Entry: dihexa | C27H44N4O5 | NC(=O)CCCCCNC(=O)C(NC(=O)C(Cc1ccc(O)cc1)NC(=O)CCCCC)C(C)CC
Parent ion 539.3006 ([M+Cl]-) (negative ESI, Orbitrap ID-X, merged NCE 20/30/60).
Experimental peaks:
539.2983: 20
503.3222: 100
397.2807: 23
299.2079: 16
281.1973: 11
268.1652: 7
224.1761: 10
119.0499: 18
